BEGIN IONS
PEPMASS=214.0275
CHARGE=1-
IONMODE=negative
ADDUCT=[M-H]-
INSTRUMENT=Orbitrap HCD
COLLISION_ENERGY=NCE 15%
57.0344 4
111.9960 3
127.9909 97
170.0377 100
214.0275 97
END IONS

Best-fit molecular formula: C9H10ClNO3
Molecular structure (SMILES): c1(C(=O)O)cnc(OC(C)C)c(Cl)c1
Proper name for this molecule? 5-Chloro-6-isopropoxynicotinic acid
